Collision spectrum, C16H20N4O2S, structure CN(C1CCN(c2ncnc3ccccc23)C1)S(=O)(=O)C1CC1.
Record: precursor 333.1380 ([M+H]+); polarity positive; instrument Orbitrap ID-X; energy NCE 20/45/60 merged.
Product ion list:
big peaks, above 30% of base peak: 158.071 [C9H8N3+] 159.079 [C9H9N3+] 333.138 [C16H21N4O2S+]
mid-size peaks, 5-30%: 70.065 [C4H8N+] 172.087 [C10H10N3+] 227.129 [C13H15N4+]
small peaks, below 5%: 130.052 [C8H6N2+] 170.071 [C10H8N3+] 171.079 [C10H9N3+] 173.095 [C10H11N3+] 185.094 [C11H11N3+] 200.106 [C11H12N4+] 213.114 [C12H13N4+]
